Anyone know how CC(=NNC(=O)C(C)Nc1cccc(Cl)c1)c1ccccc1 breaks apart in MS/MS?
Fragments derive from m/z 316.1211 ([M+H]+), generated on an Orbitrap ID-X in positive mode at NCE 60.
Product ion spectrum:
big peaks: [91.0538, 118.0646 [C8H8N+], 154.0412 [C8H9ClN+]]
mid-size peaks: [95.0487, 105.0442, 119.0725 [C8H9N+], 135.0912 [C8H11N2+], 151.0320, 161.1068 [C10H13N2+]]
small peaks: [42.0336 [C2H4N+], 44.0492 [C2H6N+], 77.0382 [C6H5+], 104.0490 [C7H6N+], 110.0596, 120.0803 [C8H10N+], 149.0593]
